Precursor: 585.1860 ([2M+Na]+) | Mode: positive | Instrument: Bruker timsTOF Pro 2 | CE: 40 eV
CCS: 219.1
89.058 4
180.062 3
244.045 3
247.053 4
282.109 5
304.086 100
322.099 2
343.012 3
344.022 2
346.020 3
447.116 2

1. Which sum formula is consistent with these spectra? C13H13F2N3O2
2. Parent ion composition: C26H26F4N6NaO4+
3. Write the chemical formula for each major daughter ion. 180.062 C10H8F2N+
4. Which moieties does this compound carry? alcohol, benzene ring, pyrrolidine, aryl fluoride
5. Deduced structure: c1(N2CC(O)CC2c2ccc(F)c(F)c2)nnc(C)o1
